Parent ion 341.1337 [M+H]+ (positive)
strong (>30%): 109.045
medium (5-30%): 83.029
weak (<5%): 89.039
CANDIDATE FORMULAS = C16H21FN2O3S (+2.2 ppm), C14H26FO4PS (-2.7 ppm), C15H26ClFO3S (-3.2 ppm), C15H24Cl2F2N2 (-6.0 ppm); 70 CHNOPSFCl formulas within 10 ppm
FORMULA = C16H21FN2O3S
SMILES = Cc1cc(CS(=O)(=O)N(CCCC)Cc2ccccc2F)no1
NAME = N-butyl-N-[(2-fluorophenyl)methyl]-1-(5-methyl-1,2-oxazol-3-yl)methanesulfonamide
INSTRUMENT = Bruker timsTOF Pro 2
COLLISION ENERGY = 60 eV
CCS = 178.7
